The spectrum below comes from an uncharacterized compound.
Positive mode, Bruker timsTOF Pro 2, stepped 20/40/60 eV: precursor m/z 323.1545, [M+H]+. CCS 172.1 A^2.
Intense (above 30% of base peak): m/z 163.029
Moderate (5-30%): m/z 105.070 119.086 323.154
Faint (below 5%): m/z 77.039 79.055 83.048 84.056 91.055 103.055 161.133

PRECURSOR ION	C15H23N4O2S+
FORMULA	C15H22N4O2S
RDBE	7
NAME	N-[2,2-dimethyl-1-(2-methylphenyl)propyl]-1-methyl-1H-1,2,3-triazole-5-sulfonamide
SMILES	n1cc(S(=O)(=O)NC(c2ccccc2C)C(C)(C)C)n(C)n1
